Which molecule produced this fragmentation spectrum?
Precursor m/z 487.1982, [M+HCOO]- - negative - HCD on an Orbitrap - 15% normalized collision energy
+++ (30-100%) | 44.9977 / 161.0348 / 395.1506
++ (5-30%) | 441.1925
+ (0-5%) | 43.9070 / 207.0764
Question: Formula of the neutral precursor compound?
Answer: C26H26N4O3
Question: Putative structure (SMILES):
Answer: CCOC(=O)c1ccccc1NC(=O)NCC(c1cccnc1)c1cn(C)c2ccccc12
Question: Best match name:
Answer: ETHYL 2-({[2-(1-METHYL-1H-INDOL-3-YL)-2-(PYRIDIN-3-YL)ETHYL]CARBAMOYL}AMINO)BENZOATE
